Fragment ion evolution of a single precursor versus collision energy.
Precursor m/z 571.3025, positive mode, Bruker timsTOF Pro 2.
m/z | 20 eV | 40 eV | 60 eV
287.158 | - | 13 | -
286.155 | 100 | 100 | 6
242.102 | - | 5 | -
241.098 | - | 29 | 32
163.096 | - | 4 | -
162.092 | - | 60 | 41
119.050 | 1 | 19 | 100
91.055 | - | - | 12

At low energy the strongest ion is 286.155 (C16H20N3O2+), but at high energy 119.050 (C8H7O+) outgrows it.
Which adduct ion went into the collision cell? [2M+H]+. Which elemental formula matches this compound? C16H19N3O2. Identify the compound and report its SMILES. Cc1ncn(Cc2cccc(C(=O)N(C)C)c2)c(=O)c1C.
